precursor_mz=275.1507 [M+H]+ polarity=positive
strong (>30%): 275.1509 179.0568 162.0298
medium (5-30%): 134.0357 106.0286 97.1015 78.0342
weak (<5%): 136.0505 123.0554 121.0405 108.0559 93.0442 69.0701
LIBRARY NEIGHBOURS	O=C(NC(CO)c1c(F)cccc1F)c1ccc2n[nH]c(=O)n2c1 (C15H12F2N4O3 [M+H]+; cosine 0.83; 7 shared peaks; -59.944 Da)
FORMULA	C14H18N4O2
FRAGMENTS	179.0568 C7H7N4O2+; 162.0298 C7H4N3O2+; 134.0357 C6H4N3O+
GROUPS	amide; pyridine
SMILES	O=C(NCC1CCCCC1)c1ccc2n[nH]c(=O)n2c1
INSTRUMENT	Bruker timsTOF Pro 2
COLLISION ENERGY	20/40/60 eV combined
CCS	171.4
